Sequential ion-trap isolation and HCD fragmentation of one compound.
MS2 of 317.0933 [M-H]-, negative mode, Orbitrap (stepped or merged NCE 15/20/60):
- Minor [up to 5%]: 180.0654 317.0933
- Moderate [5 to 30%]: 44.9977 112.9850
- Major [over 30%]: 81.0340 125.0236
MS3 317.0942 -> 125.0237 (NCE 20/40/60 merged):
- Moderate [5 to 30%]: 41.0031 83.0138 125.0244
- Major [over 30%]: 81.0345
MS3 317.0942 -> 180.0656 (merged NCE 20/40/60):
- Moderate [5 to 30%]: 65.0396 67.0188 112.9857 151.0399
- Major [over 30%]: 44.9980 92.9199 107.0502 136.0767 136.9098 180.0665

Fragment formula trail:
C16H14FN2O4- -(C10H9FN2O)-> C6H5O3-
C16H14FN2O4- -(C7H4FNO)-> C9H10NO3-
1. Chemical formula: C16H15FN2O4
2. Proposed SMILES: Cc1cc(OC2CN(C(=O)Nc3ccccc3F)C2)cc(=O)o1
